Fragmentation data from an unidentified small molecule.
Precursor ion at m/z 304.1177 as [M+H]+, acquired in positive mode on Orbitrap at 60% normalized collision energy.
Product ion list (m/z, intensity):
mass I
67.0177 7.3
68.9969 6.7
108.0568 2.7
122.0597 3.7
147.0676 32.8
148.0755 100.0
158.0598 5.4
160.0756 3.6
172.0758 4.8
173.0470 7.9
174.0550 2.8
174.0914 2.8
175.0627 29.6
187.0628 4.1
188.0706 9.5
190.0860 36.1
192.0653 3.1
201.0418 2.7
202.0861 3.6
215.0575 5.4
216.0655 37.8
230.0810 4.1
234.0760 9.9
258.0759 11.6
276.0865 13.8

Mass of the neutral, [M+H]+ basis: 304.1177 - 1.0073 = 303.1104 Da
Filtering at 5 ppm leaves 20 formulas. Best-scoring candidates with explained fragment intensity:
C14H19F2NO2S -0.1 ppm, 89%
C16H17NO5 -0.8 ppm, 100%
C10H18N5O4P +2.6 ppm, 91%
C9H14FN7O4 +4.3 ppm, 96%
Of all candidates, C16H17NO5 explains the product ions best (-0.8 ppm, RDBE 9).
Explaining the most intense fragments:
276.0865 C14H14NO5+, loss of ethylene (C2H4)
258.0759 C14H12NO4+, loss of ethanol (C2H6O)
234.0760 C12H12NO4+, loss of C4H6O
216.0655 C12H10NO3+, loss of C4H8O2
190.0860 C11H12NO2+, loss of C5H6O3
Product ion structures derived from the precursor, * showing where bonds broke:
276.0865 *OC(=O)c1c(O)cc(=O)n(-c2ccc(OC)cc2)c1C
258.0759 *C(=O)c1c(O)cc(=O)n(-c2ccc(OC)cc2)c1C
Match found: C16H17NO5 / CCOC(=O)c1c(O)cc(=O)n(-c2ccc(OC)cc2)c1C
